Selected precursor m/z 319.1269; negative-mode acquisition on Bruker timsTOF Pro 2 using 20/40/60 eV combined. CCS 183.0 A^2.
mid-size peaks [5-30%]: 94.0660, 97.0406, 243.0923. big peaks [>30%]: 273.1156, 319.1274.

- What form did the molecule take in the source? [M-H]-
- Give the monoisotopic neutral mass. 320.1336
- So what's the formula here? C17H18F2N2O2
- Functional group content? amide; alcohol; benzene ring; pyrrolidine; aryl fluoride
- Structure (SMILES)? Cc1cc(C)c(C(=O)N2CC(O)CC2c2ccc(F)c(F)c2)[nH]1
